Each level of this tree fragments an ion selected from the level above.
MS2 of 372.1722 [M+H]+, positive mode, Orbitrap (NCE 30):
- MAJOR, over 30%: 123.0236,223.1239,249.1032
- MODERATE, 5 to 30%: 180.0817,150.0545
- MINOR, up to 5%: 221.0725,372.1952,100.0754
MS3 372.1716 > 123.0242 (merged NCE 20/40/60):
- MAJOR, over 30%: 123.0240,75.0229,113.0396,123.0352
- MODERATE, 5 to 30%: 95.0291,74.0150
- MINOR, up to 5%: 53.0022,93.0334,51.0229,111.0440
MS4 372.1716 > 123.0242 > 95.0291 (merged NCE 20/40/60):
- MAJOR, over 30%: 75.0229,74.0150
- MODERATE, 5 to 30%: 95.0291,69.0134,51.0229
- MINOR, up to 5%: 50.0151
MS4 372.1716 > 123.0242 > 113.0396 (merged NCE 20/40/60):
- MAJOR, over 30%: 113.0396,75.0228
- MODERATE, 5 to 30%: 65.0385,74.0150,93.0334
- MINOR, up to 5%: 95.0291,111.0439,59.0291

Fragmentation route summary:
C20H23FN3O3+ -(C13H19N3O2)-> C7H4FO+ -(CO)-> C6H4F+
FORMULA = C20H22FN3O3
SMILES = c1c(F)cccc1C(=O)N1CCCN(C(=O)Nc2ccccc2OC)CC1
